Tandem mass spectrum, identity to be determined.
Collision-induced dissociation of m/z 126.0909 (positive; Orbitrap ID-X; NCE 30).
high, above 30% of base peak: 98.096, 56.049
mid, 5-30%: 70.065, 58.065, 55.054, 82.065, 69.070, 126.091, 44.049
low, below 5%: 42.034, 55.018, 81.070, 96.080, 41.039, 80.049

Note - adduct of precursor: [M+H-H2O]+. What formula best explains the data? C7H13NO2. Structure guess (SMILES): CC1NCCCC1C(=O)O.
